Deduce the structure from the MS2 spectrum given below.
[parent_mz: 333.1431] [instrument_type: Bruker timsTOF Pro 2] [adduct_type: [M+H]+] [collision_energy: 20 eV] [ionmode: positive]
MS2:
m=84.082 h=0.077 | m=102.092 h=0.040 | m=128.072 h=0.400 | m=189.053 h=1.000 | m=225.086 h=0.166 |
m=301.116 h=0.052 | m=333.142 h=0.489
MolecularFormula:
C15H19F3N2O3
2D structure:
CCC1(O)CN(C(=O)NC(c2ccc(OC)cc2)C(F)(F)F)C1
